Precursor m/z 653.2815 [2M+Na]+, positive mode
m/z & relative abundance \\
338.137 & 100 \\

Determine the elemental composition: C18H21NO4
Can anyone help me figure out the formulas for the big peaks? 338.137 C18H21NNaO4+
Instrument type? Bruker timsTOF Pro 2
Collision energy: 20 eV
Collision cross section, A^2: 249.9
